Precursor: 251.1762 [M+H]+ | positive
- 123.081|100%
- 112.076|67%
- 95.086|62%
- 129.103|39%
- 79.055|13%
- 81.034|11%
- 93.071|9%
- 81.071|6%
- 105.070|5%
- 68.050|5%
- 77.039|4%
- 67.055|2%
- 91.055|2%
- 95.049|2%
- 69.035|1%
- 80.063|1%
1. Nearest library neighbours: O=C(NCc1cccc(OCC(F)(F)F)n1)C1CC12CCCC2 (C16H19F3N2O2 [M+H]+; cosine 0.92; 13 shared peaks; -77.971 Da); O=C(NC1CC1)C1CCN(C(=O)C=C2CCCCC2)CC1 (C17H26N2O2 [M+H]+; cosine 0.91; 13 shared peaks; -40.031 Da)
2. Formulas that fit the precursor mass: C11H23FN2O3 (-1.4 ppm), C14H22N2O2 (+3.2 ppm), C13H27ClO2 (-4.1 ppm), C9H23ClN6 (+6.6 ppm), C7H19FN8O (+9.3 ppm); 7 CHNOPSFCl formulas within 10 ppm
3. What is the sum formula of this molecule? C14H22N2O2
4. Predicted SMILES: O=C(C=C1CCCCC1)N1CCC(CC(N)=O)C1
5. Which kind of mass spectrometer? Bruker timsTOF Pro 2
6. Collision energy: 40 eV
7. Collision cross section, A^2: 159.1
